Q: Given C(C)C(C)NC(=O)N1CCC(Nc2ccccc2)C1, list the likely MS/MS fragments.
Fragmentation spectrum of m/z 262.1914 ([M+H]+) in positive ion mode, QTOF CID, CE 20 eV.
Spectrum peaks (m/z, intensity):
+++ (30-100%): 189.103 [C11H13N2O+]	163.124 [C10H15N2+]
++ (5-30%): 262.192 [C15H24N3O+]	161.072 [C9H9N2O+]	146.097 [C10H12N+]	135.093 [C8H11N2+]	118.066 [C8H8N+]	70.065 [C4H8N+]
CCS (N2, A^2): 164.3
